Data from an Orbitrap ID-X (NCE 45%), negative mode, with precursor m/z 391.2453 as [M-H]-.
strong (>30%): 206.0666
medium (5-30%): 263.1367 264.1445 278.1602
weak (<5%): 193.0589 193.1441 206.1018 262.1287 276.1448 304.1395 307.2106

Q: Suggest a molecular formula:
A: C19H32N6O3
Q: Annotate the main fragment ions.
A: 278.1602 C13H20N5O2-, 264.1445 C12H18N5O2-, 263.1367 C12H17N5O2-, 206.0666 C8H8N5O2-, 193.0589 C7H7N5O2-
Q: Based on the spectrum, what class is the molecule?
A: Organoheterocyclic compounds > Imidazopyrimidines > Purines and purine derivatives
Q: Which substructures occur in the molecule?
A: amide, imidazole, pyrimidine
Q: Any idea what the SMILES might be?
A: CC(C)CCNC(=O)Cn1c(NCCC(C)C)nc2c1c(=O)n(C)c(=O)n2C
